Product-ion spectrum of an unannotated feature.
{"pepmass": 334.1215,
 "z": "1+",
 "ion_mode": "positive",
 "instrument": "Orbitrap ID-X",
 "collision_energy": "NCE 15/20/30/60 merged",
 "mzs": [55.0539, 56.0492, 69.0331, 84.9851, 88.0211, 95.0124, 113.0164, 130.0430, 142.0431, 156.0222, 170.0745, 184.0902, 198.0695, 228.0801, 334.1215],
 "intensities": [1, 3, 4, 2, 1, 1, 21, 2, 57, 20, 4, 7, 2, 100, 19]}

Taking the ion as [M+H]+, the neutral mass is 334.1215 - 1.0073 = 333.1142 Da.
Entry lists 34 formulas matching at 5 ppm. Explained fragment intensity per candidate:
C16H19N3O3S -1.5 ppm, 100%
C10H20N7O2PS +1.6 ppm, 100%
C9H16FN9O2S +3.2 ppm, 100%
C9H19N9OS2 -3.5 ppm, 99%
C13H20FN3O4S -4.9 ppm, 100%
Equal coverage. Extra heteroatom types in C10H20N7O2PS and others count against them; C16H19N3O3S stands (-1.5 ppm, RDBE 9).
Annotated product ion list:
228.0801 C9H14N3O2S+, loss of C7H6O
184.0902 C8H14N3S+, loss of C8H6O3
156.0222 C5H6N3OS+, loss of C11H14O2
142.0431 C5H8N3S+, loss of C11H12O3
113.0164 C4H5N2S+, loss of C12H15NO3
Cleaved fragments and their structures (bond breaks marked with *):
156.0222 *C(=O)Nc1nnc(CC)s1
113.0164 *c1nnc(CC)s1
Which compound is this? N-(5-ethyl-1,3,4-thiadiazol-2-yl)-5-methyl-2-phenyl-1,3-dioxane-5-carboxamide, C16H19N3O3S, SMILES CCc1nnc(NC(=O)C2(C)COC(c3ccccc3)OC2)s1.
Caveat: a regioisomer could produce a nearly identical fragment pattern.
